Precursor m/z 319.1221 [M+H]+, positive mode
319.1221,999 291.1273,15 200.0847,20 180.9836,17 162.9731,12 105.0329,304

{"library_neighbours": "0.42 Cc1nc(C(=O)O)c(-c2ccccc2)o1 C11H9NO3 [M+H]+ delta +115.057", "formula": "C15H18N4O2S", "diagnostic_ions": "105.0329 = benzoyl", "smiles": "CC(C)(C)c1nnc(SCC(=O)c2ccccc2)n(N)c1=O", "instrument": "Orbitrap ID-X", "collision_energy": "NCE 20"}
